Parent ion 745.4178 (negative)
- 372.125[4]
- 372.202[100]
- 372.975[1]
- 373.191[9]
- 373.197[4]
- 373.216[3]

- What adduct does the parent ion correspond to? [2M-H]-
- What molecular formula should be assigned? C19H27N5O3
- Instrument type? Bruker timsTOF Pro 2
- CE: 40 eV
